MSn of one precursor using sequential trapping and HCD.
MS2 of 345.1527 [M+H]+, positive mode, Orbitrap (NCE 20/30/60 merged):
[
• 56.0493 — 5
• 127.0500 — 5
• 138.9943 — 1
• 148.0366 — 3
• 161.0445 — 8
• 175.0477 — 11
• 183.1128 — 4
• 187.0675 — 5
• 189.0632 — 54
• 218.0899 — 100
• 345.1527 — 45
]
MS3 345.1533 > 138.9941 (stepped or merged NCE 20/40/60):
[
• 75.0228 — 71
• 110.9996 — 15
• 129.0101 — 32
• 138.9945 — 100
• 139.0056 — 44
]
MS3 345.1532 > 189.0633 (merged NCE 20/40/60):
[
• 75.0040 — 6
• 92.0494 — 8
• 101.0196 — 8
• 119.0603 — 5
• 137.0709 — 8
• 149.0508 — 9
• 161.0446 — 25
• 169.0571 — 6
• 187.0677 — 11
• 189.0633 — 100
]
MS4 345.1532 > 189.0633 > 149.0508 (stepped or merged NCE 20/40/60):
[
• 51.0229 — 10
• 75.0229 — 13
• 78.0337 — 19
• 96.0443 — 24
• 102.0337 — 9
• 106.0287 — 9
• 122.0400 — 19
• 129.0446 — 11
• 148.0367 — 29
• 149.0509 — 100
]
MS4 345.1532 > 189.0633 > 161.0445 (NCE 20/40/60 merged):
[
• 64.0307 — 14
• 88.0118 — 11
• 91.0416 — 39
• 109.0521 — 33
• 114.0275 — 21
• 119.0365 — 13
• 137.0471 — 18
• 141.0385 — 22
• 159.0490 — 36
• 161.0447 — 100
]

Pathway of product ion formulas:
C15H20F3N4O2+ -(C7H12N2O2)-> C8H8F3N2+ -(F2H2)-> C8H6FN2+
C15H20F3N4O2+ -(C7H12N2O2)-> C8H8F3N2+ -(CH2N)-> C7H6F3N+
FORMULA	C15H19F3N4O2
SMILES	CC(C)CNC(=O)N1CCN(c2ccnc(C(F)(F)F)c2)C(=O)C1
